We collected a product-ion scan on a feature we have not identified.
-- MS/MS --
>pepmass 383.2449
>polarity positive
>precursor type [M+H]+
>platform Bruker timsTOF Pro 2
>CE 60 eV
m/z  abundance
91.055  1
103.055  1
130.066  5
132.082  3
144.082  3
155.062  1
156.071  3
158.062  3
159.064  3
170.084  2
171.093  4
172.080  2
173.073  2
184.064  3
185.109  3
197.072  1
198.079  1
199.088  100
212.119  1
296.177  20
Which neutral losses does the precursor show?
C4H9NO (morpholine) to 296.177
Elemental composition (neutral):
C22H30N4O2
Proposed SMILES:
Cc1ccccc1-n1ncc(C(=O)N2CCCCC2CN2CCOCC2)c1C
